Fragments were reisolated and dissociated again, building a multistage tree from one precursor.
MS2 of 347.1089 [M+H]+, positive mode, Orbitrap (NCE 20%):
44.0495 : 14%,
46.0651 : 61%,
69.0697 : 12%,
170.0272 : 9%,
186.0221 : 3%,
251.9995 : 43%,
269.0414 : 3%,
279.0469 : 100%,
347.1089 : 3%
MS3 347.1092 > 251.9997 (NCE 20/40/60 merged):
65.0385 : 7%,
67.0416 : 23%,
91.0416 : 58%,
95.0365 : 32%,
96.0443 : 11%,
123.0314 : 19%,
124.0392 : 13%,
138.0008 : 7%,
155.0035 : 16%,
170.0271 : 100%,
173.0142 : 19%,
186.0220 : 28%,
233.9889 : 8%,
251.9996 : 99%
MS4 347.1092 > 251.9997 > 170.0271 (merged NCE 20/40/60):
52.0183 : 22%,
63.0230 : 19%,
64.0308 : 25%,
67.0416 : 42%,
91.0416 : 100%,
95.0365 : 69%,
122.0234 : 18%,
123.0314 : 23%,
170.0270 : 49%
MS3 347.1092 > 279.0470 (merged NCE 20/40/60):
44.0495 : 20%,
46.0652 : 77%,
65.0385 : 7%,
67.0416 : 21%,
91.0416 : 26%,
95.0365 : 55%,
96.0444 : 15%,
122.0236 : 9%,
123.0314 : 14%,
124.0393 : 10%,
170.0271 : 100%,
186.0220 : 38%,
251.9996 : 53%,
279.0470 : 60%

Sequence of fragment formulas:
C14H23N2O4S2+ -(C5H8)-> C9H15N2O4S2+
Based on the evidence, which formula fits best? C14H22N2O4S2. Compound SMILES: CN(C)S(=O)(=O)c1cc(S(C)(=O)=O)ccc1NCC1CCC1.
